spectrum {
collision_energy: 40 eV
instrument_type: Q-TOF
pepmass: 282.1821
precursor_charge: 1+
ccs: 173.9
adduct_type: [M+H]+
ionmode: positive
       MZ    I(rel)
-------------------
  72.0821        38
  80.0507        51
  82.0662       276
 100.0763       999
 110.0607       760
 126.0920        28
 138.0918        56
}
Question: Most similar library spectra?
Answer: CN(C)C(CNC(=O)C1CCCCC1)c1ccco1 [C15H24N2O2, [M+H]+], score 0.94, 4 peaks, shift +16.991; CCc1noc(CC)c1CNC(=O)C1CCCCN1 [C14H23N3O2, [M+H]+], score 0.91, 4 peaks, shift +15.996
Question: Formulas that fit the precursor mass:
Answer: C12H28NO4P (-2.7 ppm), C14H23N3O3 (+3.1 ppm), C11H27N3O3S (-8.9 ppm), C14H26ClF2N (+9.4 ppm); 12 CHNOPSFCl formulas within 10 ppm
Question: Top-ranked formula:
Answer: C14H23N3O3
Question: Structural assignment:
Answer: CCc1noc(CC)c1CNC(=O)C1NCCOC1C
